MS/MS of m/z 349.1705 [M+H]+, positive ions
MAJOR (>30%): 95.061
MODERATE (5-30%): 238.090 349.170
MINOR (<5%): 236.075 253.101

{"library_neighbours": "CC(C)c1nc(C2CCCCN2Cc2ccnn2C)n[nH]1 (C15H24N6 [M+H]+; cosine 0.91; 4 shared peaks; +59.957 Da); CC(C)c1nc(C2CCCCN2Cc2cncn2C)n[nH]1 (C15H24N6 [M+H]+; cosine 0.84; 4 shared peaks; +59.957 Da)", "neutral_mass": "348.1620", "formula": "C17H24N4O2S", "smiles": "Cn1nccc1CNCC1CCN(S(=O)(=O)c2ccccc2)CC1", "instrument": "Bruker timsTOF Pro 2", "collision_energy": "20/40/60 eV combined", "ccs": "179.5"}
